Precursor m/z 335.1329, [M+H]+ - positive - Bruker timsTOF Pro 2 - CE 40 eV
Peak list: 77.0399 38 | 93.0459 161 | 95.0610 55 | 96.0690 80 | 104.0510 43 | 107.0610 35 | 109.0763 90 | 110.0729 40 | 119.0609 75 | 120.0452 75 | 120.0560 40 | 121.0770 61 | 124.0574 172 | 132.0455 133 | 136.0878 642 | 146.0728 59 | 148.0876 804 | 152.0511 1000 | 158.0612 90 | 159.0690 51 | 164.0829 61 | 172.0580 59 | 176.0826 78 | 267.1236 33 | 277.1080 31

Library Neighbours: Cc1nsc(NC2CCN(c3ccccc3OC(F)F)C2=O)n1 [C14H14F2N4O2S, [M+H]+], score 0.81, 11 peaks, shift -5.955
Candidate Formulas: C10H19ClN8O3 (-3.7 ppm), C16H16F2N4O2 (+4.5 ppm), C9H24Cl2N6O3 (-9.2 ppm); 67 CHNOPSFCl formulas within 10 ppm
Formula: C16H16F2N4O2
Smiles: Cc1cncc(NC2CCN(c3ccccc3OC(F)F)C2=O)n1
